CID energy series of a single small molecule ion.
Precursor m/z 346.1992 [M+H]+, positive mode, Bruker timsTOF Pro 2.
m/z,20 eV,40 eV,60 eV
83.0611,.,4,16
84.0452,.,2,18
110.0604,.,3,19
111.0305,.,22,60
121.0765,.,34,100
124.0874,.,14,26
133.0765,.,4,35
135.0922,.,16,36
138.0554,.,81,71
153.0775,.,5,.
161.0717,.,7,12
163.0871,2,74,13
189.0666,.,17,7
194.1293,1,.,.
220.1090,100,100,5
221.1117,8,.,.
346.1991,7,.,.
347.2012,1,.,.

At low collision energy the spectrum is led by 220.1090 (C11H14N3O2+); at high energy, 121.0765 (C7H9N2+) takes over.
Best-fit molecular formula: C16H23N7O2
What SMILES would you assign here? CC(C)n1ncnc1NC(=O)C1CCC(=O)N(C)C1c1nccn1C
